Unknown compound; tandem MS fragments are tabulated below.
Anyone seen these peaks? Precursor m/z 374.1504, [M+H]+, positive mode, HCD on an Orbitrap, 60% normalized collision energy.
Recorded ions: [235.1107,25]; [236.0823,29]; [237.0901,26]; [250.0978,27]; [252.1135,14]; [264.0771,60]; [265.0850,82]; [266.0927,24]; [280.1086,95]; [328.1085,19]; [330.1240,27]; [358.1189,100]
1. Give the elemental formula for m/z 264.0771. C15H10N3O2+
2. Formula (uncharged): C22H19N3O3
3. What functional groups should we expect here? methoxy; aniline nitrogen; benzene ring; pyrimidine
4. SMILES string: COc1cc2ncnc(Nc3ccc(Oc4ccccc4)cc3)c2cc1OC
